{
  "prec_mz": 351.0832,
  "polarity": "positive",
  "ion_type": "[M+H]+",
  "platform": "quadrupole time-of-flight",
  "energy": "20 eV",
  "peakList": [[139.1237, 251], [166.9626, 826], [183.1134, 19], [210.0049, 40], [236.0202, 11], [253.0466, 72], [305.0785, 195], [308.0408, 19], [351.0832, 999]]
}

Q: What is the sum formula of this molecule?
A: C16H18N2O3S2
Q: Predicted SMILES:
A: O=C(O)C(C1CC1)N1CCN(C(=O)c2cc3sccc3s2)CC1
